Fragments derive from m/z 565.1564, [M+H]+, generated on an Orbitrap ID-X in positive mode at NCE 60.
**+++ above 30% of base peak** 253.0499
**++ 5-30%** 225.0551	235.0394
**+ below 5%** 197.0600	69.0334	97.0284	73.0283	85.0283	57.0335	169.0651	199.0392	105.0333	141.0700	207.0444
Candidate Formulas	C23H35Cl2N4O4PS (-0.4 ppm), C26H28O14 (+2.2 ppm), C20H30ClFN8O4S2 (-2.3 ppm), C25H29N2O11P (-3.1 ppm), C28H32Cl2FN2O3P (-3.6 ppm); 386 CHNOPSFCl formulas within 5 ppm
Formula	C26H28O14
Precursor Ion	C26H29O14+
Fragments	253.0499 C15H9O4+, 235.0394 C15H7O3+, 225.0551 C14H9O3+
Np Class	Polyketides; Polycyclic aromatic polyketides; Anthraquinones and anthrones
Smiles	OC1C(O)C(COC2OCC(O)C(O)C2O)OC(Oc2cc3c(c(O)c2CO)C(=O)c2ccccc2C3=O)C1O
Name	Lucidin-3-O-primveroside
Main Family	Rubiaceae
